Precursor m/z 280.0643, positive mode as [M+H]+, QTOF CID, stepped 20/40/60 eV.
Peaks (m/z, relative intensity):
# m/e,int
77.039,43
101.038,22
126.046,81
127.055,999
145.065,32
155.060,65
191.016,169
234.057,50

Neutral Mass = 279.0565
Precursor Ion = C13H14NO4S+
Fragments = 191.016 C10H7O2S+, 127.055 C10H7+, 126.046 C10H6+
Diagnostic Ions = 77.039 = phenyl
Formula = C13H13NO4S
Rdbe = 8
Groups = carboxylic acid; sulfonamide; benzene ring
Smiles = CC(NS(=O)(=O)c1ccc2ccccc2c1)C(=O)O
Name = (2R)-2-(naphthalene-2-sulfonamido)propanoic acid
